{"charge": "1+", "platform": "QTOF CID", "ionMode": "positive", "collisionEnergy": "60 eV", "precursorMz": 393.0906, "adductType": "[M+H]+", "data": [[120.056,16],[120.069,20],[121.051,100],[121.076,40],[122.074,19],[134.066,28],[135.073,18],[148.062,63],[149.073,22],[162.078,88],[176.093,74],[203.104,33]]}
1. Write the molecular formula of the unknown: C16H17ClN6O2S
2. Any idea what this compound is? 1-(4-chloro-2-methylbenzenesulfonyl)-4-{[1,2,4]triazolo[4,3-b]pyridazin-6-yl}piperazine
3. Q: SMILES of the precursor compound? Cc1cc(Cl)ccc1S(=O)(=O)N1CCN(c2ccc3nncn3n2)CC1
